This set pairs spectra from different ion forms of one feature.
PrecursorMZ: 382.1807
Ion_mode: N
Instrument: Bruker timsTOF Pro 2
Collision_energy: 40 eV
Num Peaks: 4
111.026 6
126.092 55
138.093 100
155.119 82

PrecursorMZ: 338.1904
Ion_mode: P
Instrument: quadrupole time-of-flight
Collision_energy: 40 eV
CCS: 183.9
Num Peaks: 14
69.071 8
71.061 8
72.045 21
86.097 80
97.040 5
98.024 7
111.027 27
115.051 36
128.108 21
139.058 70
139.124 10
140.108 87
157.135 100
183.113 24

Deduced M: 337.1825 from 382.1807 as [M+HCOO]-; 337.1831 from 338.1904 as [M+H]+.
{"formula": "C17H27N3O2S", "fragments": "from the [M+HCOO]- precursor, 155.119 C8H15N2O-, 138.093 C8H12NO-, 126.092 C7H12NO-, 111.026 C6H7S-", "smiles": "Cc1ccc(CC(C)NC(=O)NCCC(=O)NC2CCCC2)s1"}
